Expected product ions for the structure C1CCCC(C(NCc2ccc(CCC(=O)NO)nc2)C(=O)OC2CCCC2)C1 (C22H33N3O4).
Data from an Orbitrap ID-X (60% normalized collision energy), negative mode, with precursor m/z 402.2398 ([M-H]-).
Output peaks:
HIGH (>30%): m/z 41.998 / 83.050 / 156.102
